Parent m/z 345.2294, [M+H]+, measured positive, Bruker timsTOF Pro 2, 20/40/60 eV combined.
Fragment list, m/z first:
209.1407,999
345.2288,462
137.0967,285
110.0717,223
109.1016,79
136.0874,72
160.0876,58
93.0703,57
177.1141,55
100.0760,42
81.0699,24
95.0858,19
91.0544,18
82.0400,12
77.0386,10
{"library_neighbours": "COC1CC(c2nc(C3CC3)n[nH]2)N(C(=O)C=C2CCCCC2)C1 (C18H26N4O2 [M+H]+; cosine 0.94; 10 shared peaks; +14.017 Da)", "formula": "C19H28N4O2", "fragments": "209.1407 C10H17N4O+, 137.0967 C9H13O+, 110.0717 C5H8N3+", "rdbe": "8", "smiles": "COC1CC(c2nc(C3CC3)n[nH]2)N(C(=O)C=C2CCC(C)CC2)C1"}
